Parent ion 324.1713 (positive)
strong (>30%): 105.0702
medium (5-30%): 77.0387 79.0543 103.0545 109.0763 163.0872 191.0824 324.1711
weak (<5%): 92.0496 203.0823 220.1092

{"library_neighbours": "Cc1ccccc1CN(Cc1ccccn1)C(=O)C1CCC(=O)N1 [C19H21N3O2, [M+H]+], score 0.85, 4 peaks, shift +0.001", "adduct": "[M+H]+", "formula": "C19H21N3O2", "fragments": "191.0824 C10H11N2O2+, 163.0872 C9H11N2O+, 109.0763 C6H9N2+, 105.0702 C8H9+, 103.0545 C8H7+, 92.0496 C6H6N+, 79.0543 C6H7+, 77.0387 C6H5+", "diagnostic_ions": "77.0387 = phenyl", "groups": "amide, lactam, benzene ring, pyridine", "smiles": "c1cc(CN2CC(C(=O)Nc3ncccc3C)CC2=O)ccc1C", "instrument": "Bruker timsTOF Pro 2", "collision_energy": "stepped 20/40/60 eV", "ccs": "171.0"}
